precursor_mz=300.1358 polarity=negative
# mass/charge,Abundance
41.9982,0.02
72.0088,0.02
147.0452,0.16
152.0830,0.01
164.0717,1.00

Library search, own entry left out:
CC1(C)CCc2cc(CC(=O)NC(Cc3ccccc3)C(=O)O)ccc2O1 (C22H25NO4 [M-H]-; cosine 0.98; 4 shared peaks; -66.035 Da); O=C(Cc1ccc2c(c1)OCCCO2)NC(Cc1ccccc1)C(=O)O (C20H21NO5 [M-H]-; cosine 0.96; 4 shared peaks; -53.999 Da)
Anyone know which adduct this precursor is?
[M-H]-
Formulas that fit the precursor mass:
C16H19N3O3 (+1.4 ppm), C10H25Cl2N5O (-1.8 ppm), C14H21F2N3S (+2.2 ppm), C8H23N5O5S (+3.6 ppm), C15H24ClNO3 (-4.6 ppm); 16 CHNOPSFCl formulas within 5 ppm
What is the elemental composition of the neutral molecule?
C16H19N3O3
SMILES:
Cc1n[nH]c(C)c1CC(=O)NC(Cc1ccccc1)C(=O)O
Instrument:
Orbitrap ID-X
Energy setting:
NCE 30%
